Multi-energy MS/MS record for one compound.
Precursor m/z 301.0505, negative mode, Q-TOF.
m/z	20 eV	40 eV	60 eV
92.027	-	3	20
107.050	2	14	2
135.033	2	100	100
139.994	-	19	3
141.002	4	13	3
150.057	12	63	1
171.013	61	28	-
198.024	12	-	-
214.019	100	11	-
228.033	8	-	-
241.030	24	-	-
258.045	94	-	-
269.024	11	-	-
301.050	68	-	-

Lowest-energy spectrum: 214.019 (C8H8NO4S-) on top. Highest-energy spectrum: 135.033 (C7H5NO2-) on top.
adduct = [M-H]-
fragments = 269.024 C10H9N2O5S-; 258.045 C10H12NO5S-; 241.030 C9H9N2O4S-; 214.019 C8H8NO4S-; 198.024 C8H8NO3S-; 171.013 C7H7O3S-; 150.057 C8H8NO2-; 141.002 C6H5O2S-
formula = C11H14N2O6S
smiles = COC(=O)CNS(=O)(=O)c1ccc(OC)c(C(N)=O)c1
name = methyl 2-(3-carbamoyl-4-methoxybenzenesulfonamido)acetate
